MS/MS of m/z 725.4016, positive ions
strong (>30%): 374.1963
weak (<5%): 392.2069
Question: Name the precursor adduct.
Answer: [2M+Na]+
Question: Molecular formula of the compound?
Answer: C20H25N5O
Question: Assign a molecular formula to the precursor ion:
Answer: C40H50N10NaO2+
Question: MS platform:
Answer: Bruker timsTOF Pro 2
Question: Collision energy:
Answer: 40 eV
Question: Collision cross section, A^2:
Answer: 278.2
